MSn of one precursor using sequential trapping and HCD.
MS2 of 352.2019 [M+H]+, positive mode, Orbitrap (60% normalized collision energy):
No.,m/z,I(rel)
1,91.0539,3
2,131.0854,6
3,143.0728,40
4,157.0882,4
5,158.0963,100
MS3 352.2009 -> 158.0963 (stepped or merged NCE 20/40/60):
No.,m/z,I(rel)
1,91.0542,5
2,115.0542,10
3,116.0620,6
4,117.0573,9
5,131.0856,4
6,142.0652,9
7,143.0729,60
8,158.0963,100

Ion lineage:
C21H26N3O2+ -(C10H14N2O2)-> C11H12N+
formula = C21H25N3O2
smiles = Cc1cccc2c(CCN3C(=O)C4CC5CCCCC5N4C3=O)c[nH]c12
